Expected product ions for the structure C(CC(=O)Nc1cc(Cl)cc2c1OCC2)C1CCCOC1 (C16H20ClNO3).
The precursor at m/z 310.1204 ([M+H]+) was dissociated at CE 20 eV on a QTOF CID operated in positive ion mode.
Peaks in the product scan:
Masse 95.0858, Int. 0.06 (C7H11+)
Masse 97.0651, Int. 1.00 (C6H9O+)
Masse 123.0811, Int. 0.08 (C8H11O+)
Masse 141.0915, Int. 0.87 (C8H13O2+)
Masse 170.0372, Int. 0.27 (C8H9ClNO+)
Masse 310.1207, Int. 0.43 (C16H21ClNO3+)
